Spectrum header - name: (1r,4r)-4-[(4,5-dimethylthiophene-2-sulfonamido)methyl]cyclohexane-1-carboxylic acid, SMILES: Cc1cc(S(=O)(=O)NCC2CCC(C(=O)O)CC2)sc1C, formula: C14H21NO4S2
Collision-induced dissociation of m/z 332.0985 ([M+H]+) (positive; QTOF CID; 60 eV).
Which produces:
mz,intensity
65.0390,6
67.0548,13
77.0395,13
78.0474,6
91.0552,2
93.0709,11
95.0865,54
97.0114,13
99.0269,100
111.0265,21
112.1134,3
127.0219,49
